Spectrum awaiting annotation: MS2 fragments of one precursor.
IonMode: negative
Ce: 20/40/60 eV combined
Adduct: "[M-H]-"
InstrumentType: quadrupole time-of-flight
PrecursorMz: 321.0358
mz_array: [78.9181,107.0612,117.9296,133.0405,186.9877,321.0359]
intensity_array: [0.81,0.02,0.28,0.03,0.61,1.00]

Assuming [M-H]-, what neutral mass results? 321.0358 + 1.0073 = 322.0431 Da.
Allowing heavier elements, C13H15BrN4O fits at +0.5 ppm (RDBE 8).
Given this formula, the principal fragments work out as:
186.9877 C6H8BrN2-, loss of C7H6N2O
78.9181 Br-, loss of C13H14N4O; bromide
Identification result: 4-bromo-N-(4-methylpyridin-3-yl)-3-(propan-2-yl)-1H-pyrazole-5-carboxamide (C13H15BrN4O) with SMILES Cc1ccncc1NC(=O)c1[nH]nc(C(C)C)c1Br.
